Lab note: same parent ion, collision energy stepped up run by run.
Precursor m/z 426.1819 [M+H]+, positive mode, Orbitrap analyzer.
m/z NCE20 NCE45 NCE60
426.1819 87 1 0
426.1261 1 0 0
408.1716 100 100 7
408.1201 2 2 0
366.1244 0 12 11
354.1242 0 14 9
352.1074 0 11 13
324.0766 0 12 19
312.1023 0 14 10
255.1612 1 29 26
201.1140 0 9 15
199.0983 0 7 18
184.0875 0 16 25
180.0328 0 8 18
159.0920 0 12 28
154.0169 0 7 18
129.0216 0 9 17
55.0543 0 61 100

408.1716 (C21H23ClN7+) dominates at low energy and 55.0543 (C4H7+) at high energy.
- MolecularFormula: C21H24ClN7O
- Any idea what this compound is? Vps34-IN-1
- SMILES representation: CC(C)(O)CNc1ncc(-c2ccnc(Nc3ccnc(Cl)c3)n2)c(CC2CC2)n1
